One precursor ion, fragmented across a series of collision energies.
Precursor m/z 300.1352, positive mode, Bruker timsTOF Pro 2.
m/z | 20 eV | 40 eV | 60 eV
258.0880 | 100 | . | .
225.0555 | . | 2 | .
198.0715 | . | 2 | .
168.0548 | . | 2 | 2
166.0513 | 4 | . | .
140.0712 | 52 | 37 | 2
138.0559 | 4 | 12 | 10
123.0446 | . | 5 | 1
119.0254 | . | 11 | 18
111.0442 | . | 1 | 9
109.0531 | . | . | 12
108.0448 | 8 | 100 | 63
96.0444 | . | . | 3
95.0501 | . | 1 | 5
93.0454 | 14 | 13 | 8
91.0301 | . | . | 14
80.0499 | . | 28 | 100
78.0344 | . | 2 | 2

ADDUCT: [M+H]+
FORMULA: C16H17N3O3
SMILES: COc1ccc(NC(=O)c2cc(C#N)c[nH]2)cc1OC(C)C
